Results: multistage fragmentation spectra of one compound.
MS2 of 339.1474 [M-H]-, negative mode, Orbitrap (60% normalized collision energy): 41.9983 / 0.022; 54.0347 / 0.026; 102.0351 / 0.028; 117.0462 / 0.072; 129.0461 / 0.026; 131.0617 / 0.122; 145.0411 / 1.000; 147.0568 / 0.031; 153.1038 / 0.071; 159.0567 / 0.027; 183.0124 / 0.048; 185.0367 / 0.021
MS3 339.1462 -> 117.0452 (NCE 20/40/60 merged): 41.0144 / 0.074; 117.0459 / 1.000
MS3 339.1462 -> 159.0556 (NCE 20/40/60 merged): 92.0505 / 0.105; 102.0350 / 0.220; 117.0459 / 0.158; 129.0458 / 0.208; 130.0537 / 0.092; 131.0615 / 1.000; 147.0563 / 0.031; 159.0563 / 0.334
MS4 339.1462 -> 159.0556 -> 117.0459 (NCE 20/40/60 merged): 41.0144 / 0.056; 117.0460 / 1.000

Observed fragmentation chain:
C18H19N4O3- -(C11H14N2O3)-> C7H5N2-
C18H19N4O3- -(C9H12N2O2)-> C9H7N2O- -(C2H2O)-> C7H5N2-
- What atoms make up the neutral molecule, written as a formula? C18H20N4O3
- Elucidated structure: O=C(NC1CC1)C1CCCN1C(=O)Cn1c(=O)cnc2ccccc21
